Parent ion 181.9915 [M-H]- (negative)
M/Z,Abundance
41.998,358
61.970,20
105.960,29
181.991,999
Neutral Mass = 182.9990
Formula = C7H5NO3S
Class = Organoheterocyclic compounds > Benzothiazoles
Groups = lactam, sulfonamide, benzene ring
Smiles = O=C1NS(=O)(=O)c2ccccc21
Name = saccharin
Instrument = Orbitrap ID-X
Collision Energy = stepped or merged NCE 20/45/60
